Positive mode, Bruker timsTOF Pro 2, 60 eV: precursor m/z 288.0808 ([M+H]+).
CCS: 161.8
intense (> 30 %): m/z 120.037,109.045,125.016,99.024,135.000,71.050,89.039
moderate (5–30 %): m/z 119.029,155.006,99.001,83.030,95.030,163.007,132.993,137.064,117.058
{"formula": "C13H15ClFNO3", "precursor_ion": "C13H16ClFNO3+", "diagnostic_ions": "109.045 = fluorobenzyl", "rdbe": "6", "smiles": "O=C(NC(CO)c1cccc(Cl)c1F)C1CCCO1"}
